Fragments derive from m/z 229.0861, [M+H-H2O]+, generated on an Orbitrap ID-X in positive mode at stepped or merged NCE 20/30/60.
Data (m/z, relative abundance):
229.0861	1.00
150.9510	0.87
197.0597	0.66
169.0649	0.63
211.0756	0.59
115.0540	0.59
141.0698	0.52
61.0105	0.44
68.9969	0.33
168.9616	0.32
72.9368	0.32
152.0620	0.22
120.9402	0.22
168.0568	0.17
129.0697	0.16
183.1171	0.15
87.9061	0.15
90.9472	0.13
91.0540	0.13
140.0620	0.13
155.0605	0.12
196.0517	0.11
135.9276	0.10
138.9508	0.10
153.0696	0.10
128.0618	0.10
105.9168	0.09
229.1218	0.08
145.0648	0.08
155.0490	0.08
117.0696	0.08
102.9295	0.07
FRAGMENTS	211.0756 C14H11O2+; 197.0597 C13H9O2+; 169.0649 C12H9O+; 168.0568 C12H8O+; 152.0620 C12H8+; 141.0698 C11H9+; 115.0540 C9H7+; 68.9969 C3HO2+
DIAGNOSTIC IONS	91.0540 = benzyl/tropylium
FORMULA	C14H14O4
RDBE	8
GROUPS	lactone, alcohol, methoxy, benzene ring
SMILES	C1(OC)=CC(=O)OC(C=Cc2ccccc2)C1O
